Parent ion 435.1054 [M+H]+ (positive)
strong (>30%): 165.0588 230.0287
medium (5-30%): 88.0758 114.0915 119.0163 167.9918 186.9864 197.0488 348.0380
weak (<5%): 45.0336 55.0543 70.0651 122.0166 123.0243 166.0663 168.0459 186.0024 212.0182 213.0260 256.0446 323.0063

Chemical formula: C17H23FN2O6S2. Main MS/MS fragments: 230.0287 C9H9FNO3S+; 186.9864 C7H4FO3S+; 119.0163 C4H7O2S+. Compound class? Benzenoids > Benzene and substituted derivatives > Benzoic acids and derivatives. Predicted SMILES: O=C(NCCN1CCOCC1)c1cc(S(=O)(=O)C2CCS(=O)(=O)C2)ccc1F. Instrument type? Orbitrap ID-X. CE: NCE 60.
